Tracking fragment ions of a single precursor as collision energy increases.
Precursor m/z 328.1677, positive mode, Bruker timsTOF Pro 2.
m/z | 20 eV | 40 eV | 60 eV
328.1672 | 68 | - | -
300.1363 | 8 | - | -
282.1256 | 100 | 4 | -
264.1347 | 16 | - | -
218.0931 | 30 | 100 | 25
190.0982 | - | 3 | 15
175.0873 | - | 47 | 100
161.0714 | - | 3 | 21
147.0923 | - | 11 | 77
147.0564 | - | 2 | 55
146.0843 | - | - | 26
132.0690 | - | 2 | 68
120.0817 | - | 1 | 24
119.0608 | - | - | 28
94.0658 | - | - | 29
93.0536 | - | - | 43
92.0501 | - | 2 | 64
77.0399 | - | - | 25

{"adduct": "[M+H]+", "fragments": "282.1256 C13H17FN3O3+, 264.1347 C13H18N3O3+, 161.0714 C9H9N2O+, 146.0843 C9H10N2+, 120.0817 C5H11FNO+, 119.0608 C7H7N2+, 94.0658 C3H9FNO+, 92.0501 C3H7FNO+", "formula": "C15H22FN3O4", "smiles": "n1c(C2CCN(C(=O)OCCF)CC2)[nH]c(C(=O)OCC)c1C"}
